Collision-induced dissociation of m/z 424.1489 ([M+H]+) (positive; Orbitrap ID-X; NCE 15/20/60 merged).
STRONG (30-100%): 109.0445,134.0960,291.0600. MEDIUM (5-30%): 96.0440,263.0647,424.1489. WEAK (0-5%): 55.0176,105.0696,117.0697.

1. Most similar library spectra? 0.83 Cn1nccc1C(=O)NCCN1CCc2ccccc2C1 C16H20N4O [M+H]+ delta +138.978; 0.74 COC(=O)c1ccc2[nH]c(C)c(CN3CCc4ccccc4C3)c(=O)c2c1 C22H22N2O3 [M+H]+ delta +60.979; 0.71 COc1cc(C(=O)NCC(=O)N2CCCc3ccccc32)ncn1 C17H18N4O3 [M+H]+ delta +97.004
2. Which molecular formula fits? C23H22FN3O2S
3. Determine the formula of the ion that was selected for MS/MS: C23H23FN3O2S+
4. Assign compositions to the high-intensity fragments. 291.0600 C14H12FN2O2S+; 263.0647 C13H12FN2OS+; 134.0960 C9H12N+; 109.0445 C7H6F+; 96.0440 C5H6NO+
5. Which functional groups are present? amide, thioether, benzene ring, pyrimidine, aryl fluoride
6. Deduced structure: Cc1[nH]c(SCc2ccccc2F)nc(=O)c1CC(=O)N1CCc2ccccc2C1
